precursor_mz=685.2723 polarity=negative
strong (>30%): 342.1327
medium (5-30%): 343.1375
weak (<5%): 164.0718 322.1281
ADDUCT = [2M-H]-
NEUTRAL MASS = 343.1395
FORMULA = C17H20F3NO3
FRAGMENTS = 342.1327 C17H19F3NO3-
RDBE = 7
SMILES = O=C(O)C(Cc1ccccc1)NC(=O)C1CCCCC1C(F)(F)F
INSTRUMENT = Bruker timsTOF Pro 2
COLLISION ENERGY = 40 eV
CCS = 245.9
